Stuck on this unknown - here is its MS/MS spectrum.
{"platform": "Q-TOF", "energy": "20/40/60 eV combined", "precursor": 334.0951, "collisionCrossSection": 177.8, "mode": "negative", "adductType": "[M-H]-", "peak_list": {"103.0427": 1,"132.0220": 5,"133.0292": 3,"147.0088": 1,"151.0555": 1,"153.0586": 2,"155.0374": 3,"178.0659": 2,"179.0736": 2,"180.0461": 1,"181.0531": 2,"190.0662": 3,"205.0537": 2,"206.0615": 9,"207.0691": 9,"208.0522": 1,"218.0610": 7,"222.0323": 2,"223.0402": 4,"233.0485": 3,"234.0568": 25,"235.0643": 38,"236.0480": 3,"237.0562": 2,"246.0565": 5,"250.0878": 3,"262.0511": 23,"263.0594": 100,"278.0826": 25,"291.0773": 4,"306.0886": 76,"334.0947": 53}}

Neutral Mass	335.1018
Precursor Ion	C17H12N5O3-
Fragments	246.0565 C16H8NO2-, 234.0568 C15H8NO2-, 218.0610 C15H8NO-, 206.0615 C14H8NO-
Formula	C17H13N5O3
Rdbe	14
Groups	amide; methoxy; benzene ring; furan
Smiles	COc1ccc2occ(C(=O)Nc3cccc(-c4nnn[nH]4)c3)c2c1
Name	5-methoxy-N-[3-(1H-1,2,3,4-tetrazol-5-yl)phenyl]-1-benzofuran-3-carboxamide
